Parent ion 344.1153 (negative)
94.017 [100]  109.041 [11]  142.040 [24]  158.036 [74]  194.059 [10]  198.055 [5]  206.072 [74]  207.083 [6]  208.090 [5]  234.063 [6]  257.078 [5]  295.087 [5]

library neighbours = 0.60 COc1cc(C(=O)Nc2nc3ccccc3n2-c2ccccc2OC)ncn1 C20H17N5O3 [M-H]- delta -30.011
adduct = [M-H]-
neutral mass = 345.1226
candidate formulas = C19H15N5O2 (0.0 ppm), C11H25ClFN5S2 (+0.5 ppm), C10H18F3N5O5 (-9.9 ppm); 62 CHNOPSFCl formulas within 10 ppm
formula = C19H15N5O2
fragments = 206.072 C13H8N3-; 158.036 C8H4N3O-; 142.040 C8H4N3-
smiles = COc1cc(C(=O)Nc2nc3ccccc3n2-c2ccccc2)ncn1
instrument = Bruker timsTOF Pro 2
collision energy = 60 eV
ccs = 185.6
